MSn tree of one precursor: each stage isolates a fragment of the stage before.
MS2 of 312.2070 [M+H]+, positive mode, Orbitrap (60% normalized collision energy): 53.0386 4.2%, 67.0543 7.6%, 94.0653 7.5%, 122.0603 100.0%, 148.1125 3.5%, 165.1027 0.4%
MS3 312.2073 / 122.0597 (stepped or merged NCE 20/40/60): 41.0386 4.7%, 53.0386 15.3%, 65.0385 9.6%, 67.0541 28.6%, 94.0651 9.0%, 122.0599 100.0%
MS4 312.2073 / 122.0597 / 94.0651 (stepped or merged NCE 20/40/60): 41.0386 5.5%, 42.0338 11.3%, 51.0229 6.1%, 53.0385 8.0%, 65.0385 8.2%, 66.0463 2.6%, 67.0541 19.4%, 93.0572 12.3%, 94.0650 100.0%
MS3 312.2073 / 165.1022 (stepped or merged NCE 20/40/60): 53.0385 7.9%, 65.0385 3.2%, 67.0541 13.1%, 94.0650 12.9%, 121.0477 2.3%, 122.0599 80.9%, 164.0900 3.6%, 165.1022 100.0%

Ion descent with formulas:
C19H26N3O+, minus C12H18N2 gives C7H8NO+, minus CO gives C6H8N+
C19H26N3O+, minus C10H13N gives C9H13N2O+
- Deduce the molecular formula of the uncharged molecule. C19H25N3O
- Please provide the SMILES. c1cc(C2CN(C(=O)c3cc(C)[nH]c3C)CCN2)ccc1CC
